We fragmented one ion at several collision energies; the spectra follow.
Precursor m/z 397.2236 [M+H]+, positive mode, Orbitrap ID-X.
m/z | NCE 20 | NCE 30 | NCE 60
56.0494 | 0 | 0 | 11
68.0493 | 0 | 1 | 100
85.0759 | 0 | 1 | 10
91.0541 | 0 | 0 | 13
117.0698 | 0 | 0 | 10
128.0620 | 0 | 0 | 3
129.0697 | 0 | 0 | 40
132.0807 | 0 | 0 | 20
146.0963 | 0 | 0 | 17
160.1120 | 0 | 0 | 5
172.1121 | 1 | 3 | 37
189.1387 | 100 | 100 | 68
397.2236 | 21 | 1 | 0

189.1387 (C12H17N2+) rules the low-energy spectrum, and 68.0493 (C4H6N+) rules the high-energy one.
1. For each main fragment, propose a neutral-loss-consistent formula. 189.1387 C12H17N2+; 172.1121 C12H14N+; 146.0963 C10H12N+; 132.0807 C9H10N+; 129.0697 C10H9+; 117.0698 C9H9+; 91.0541 C7H7+; 85.0759 C4H9N2+
2. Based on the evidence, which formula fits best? C22H28N4O3
3. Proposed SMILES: CC(C(=O)N1CCN(C(=O)c2ccco2)CC1)N1CC(N)C(c2ccccc2)C1
